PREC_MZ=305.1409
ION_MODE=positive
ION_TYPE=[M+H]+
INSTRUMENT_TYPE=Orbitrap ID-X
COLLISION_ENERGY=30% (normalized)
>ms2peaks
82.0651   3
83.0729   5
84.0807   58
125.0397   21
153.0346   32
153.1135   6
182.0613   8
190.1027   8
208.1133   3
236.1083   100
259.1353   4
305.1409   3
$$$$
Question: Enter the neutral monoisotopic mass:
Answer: 304.1336
Question: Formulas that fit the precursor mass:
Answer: C15H17FN4O2 (+0.2 ppm), C16H21N2O2P (-1.5 ppm), C12H18F2N4O3 (-3.5 ppm); 16 CHNOPSFCl formulas within 5 ppm
Question: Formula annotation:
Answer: C15H17FN4O2
Question: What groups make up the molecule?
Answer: carboxylic acid; tertiary amine; benzene ring; piperidine; aryl fluoride
Question: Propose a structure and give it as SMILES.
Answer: O=C(O)C(c1ccccc1F)N1CCCC(n2cncn2)C1
